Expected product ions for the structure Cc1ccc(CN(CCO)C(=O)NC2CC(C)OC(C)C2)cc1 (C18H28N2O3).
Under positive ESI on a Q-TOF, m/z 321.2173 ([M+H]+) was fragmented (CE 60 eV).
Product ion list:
LESS ABUNDANT (5-30%): 79.055 [C6H7+], 77.039 [C6H5+], 103.055 [C8H7+]
ABUNDANT (30-100%): 105.070 [C8H9+]
